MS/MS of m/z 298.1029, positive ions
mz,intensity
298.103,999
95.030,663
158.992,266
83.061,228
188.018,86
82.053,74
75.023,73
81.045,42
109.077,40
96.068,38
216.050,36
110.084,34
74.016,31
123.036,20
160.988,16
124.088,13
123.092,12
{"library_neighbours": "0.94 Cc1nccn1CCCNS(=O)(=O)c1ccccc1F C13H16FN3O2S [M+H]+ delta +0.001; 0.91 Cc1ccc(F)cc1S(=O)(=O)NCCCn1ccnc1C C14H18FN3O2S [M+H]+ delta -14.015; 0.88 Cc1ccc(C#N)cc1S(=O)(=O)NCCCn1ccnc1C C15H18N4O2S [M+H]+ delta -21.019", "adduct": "[M+H]+", "candidate_formulas": "C12H15N3O6 (-1.6 ppm), C18H13F2NO (-3.0 ppm), C13H16FN3O2S (+3.0 ppm), C8H19N5O3S2 (+9.1 ppm); 36 CHNOPSFCl formulas within 10 ppm", "formula": "C13H16FN3O2S", "fragments": "188.018 C7H7FNO2S+, 158.992 C6H4FO2S+, 109.077 C6H9N2+, 95.030 C6H4F+, 83.061 C4H7N2+, 82.053 C4H6N2+, 81.045 C4H5N2+, 75.023 C6H3+", "groups": "sulfonamide; benzene ring; imidazole; aryl fluoride", "smiles": "C(CNS(=O)(=O)c1cccc(F)c1)Cn1ccnc1C", "name": "3-fluoro-N-[3-(2-methyl-1H-imidazol-1-yl)propyl]benzene-1-sulfonamide", "instrument": "Bruker timsTOF Pro 2", "collision_energy": "20/40/60 eV combined", "ccs": "163.3"}
